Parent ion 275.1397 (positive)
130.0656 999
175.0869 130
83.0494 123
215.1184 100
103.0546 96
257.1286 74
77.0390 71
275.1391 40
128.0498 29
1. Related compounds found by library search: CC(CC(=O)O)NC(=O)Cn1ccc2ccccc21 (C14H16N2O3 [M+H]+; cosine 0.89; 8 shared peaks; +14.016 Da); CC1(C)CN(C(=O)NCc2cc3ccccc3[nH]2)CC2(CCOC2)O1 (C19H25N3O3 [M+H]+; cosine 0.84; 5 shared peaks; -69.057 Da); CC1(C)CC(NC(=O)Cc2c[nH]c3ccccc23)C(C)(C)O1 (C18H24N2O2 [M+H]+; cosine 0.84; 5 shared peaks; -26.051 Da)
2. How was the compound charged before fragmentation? [M+H]+
3. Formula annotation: C15H18N2O3
4. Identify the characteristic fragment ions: 77.0390 = phenyl
5. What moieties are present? carboxylic acid, amide, benzene ring, indole
6. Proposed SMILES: CC(C)(CC(=O)O)NC(=O)Cn1ccc2ccccc21
7. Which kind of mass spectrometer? Bruker timsTOF Pro 2
8. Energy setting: stepped 20/40/60 eV
9. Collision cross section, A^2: 163.8
